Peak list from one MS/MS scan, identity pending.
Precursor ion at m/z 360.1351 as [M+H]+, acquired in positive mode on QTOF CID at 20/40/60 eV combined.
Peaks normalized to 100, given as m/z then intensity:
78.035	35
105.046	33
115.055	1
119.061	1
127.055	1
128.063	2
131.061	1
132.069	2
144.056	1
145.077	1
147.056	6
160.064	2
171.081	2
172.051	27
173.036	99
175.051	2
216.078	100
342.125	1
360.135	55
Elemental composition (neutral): C21H17N3O3. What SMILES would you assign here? O=C(NCCOc1ccc2ccccc2c1)c1cnc2ccccn2c1=O.
